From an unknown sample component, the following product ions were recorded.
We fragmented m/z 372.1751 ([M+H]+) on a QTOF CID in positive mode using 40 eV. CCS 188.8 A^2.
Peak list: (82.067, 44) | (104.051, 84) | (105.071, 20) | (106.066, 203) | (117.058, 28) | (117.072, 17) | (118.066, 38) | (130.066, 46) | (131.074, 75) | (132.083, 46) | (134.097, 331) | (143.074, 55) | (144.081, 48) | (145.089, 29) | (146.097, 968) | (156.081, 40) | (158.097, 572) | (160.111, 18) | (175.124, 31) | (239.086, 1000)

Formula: C20H25N3O2S
Smiles: O=S(=O)(NCC1CCN(c2ccccc2)C1)N1CCc2ccccc2C1
